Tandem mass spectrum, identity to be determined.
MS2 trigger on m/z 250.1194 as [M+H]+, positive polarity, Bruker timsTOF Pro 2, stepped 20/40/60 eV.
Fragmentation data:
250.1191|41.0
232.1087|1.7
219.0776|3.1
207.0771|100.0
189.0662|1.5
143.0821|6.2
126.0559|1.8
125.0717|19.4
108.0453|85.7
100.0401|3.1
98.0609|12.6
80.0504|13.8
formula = C12H15N3O3
smiles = CN1CC(C(=O)NCc2ncccc2O)CC1=O
